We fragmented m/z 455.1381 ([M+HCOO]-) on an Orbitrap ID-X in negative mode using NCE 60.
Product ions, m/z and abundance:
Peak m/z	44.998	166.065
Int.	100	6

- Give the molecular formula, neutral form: C23H23ClN2O3
- Top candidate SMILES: COc1cc(NCC(O)Cn2c3ccccc3c3ccccc32)c(OC)cc1Cl
